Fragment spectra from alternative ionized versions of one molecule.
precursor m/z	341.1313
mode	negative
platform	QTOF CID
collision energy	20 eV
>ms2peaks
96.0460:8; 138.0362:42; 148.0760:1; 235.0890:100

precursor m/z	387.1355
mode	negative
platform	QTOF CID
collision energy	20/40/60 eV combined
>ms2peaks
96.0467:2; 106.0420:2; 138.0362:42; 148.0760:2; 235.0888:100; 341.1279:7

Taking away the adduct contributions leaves 342.1386 from 341.1313 as [M-H]-, 342.1373 from 387.1355 as [M+HCOO]-.
1. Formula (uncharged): C19H19FN2O3
2. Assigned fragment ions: from the [M+HCOO]- precursor, 341.1279 C19H18FN2O3-; 235.0888 C12H12FN2O2-; 138.0362 C7H5FNO-
3. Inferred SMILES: O=C(NCCC(=O)N1CCOc2ccccc2C1)c1cccc(F)c1
4. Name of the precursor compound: 3-fluoro-N-[3-oxo-3-(2,3,4,5-tetrahydro-1,4-benzoxazepin-4-yl)propyl]benzamide
